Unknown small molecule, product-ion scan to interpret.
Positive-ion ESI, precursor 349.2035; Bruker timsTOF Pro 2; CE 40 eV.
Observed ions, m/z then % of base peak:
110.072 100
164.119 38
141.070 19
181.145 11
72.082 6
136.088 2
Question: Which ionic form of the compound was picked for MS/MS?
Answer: [M+H]+
Question: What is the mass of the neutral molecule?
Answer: 348.1950
Question: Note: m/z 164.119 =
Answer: C9H14N3+
Question: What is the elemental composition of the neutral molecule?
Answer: C21H24N4O
Question: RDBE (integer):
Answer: 12
Question: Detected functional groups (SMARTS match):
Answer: amide, benzene ring
Question: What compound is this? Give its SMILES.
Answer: C1CCc2nnc(C(NC(=O)Cc3cccc4ccccc34)C(C)C)n21
